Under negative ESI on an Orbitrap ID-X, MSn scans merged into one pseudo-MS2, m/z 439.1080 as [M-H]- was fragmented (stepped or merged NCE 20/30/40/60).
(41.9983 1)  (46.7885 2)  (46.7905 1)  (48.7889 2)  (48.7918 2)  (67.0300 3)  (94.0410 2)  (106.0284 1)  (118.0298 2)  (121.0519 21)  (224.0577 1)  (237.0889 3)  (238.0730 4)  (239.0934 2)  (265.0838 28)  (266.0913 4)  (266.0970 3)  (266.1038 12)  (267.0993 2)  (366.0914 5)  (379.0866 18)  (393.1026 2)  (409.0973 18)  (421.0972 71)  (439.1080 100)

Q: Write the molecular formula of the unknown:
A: C21H18ClFN6O2
Q: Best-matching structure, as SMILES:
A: Cn1nccc1Nc1nccc(-c2ccn(C(CO)c3ccc(Cl)c(F)c3)c(=O)c2)n1
Q: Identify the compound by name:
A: Ravoxertinib
